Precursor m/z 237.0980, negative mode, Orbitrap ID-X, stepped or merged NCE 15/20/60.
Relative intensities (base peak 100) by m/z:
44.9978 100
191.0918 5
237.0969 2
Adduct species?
[M+HCOO]-
Give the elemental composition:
C8H16O5
Which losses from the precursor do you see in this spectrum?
CH2O2 (formic acid from the adduct) to 191.0918
What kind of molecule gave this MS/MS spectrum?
Organic oxygen compounds > Organooxygen compounds > Carbohydrates and carbohydrate conjugates
Which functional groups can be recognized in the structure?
alcohol
Enter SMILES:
CC(O)CC1OCC(O)C(O)C1O
Annotated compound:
Pro-xylane
